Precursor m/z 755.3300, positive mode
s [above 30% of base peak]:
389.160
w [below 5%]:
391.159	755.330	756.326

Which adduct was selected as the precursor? [2M+Na]+
Theoretical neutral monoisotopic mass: 366.1692
Empirical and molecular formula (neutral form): C20H22N4O3
Proposed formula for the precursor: C40H44N8NaO6+
Instrument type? Bruker timsTOF Pro 2
Collision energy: 20 eV
CCS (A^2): 260.2
